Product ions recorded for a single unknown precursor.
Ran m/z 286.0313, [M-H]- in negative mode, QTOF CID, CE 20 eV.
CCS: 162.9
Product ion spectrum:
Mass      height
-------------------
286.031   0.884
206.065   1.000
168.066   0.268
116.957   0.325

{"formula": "C12H14ClNO3S", "smiles": "OC(=O)C1CCC(C)CN1C(=O)c1sccc1Cl"}
